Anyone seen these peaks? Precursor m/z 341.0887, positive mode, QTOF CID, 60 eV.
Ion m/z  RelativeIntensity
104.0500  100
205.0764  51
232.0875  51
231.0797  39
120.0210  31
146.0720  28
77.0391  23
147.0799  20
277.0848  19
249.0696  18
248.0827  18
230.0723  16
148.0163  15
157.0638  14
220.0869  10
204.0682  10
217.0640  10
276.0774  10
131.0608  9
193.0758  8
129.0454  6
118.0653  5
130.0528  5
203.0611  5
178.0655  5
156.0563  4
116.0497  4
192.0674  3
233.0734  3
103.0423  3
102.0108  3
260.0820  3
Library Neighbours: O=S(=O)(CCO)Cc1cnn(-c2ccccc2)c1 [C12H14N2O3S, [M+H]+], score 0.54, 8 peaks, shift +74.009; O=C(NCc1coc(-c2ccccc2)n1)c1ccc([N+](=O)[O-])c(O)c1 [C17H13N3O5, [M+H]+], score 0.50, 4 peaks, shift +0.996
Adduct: [M+H]+
Formula: C16H12N4O5
Precursor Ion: C16H13N4O5+
Diagnostic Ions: 77.0391 = phenyl
Smiles: Cc1ccc(NC(=O)c2cc(C(=O)O)cc([N+](=O)[O-])c2)c2[nH]ncc12
